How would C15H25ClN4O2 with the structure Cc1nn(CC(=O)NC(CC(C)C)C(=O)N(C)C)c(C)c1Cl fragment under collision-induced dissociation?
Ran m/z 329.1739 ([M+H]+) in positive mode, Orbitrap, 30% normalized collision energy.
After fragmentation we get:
46.0649:21 98.0961:2 143.0368:36 179.0616:3 256.1211:100
